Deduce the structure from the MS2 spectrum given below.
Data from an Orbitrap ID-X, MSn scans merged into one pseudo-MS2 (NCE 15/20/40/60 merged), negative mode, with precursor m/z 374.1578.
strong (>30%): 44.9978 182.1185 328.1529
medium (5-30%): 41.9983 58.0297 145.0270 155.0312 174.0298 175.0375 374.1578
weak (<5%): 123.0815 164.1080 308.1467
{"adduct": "[M+HCOO]-", "precursor_ion": "C18H23F3NO4-", "diagnostic_ions": "41.9983 = cyanate", "formula": "C17H22F3NO2", "rdbe": "6", "smiles": "O=C(CC1CCCCC1)NCC(O)c1ccc(C(F)(F)F)cc1"}
